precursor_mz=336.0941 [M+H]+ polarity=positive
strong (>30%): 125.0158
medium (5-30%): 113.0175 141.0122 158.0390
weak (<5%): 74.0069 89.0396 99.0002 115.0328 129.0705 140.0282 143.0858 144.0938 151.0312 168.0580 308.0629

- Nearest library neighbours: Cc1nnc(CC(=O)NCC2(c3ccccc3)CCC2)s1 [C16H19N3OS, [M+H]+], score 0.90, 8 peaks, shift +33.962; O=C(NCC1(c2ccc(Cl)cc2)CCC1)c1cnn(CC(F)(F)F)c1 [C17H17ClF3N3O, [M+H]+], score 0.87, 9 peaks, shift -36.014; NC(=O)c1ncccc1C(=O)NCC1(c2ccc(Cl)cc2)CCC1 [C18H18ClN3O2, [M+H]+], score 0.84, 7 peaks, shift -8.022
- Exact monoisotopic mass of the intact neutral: 335.0859
- What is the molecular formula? C16H18ClN3OS
- Peak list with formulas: 141.0122 C5H5N2OS+; 125.0158 C7H6Cl+; 113.0175 C4H5N2S+
- Telltale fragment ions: 125.0158 = chlorobenzyl
- Substructure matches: amide, benzene ring, aryl chloride
- Suggested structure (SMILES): Cc1nnc(CC(=O)NCC2(c3ccccc3Cl)CCC2)s1
- Instrument: Bruker timsTOF Pro 2
- Collision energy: 40 eV
- CCS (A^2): 174.8
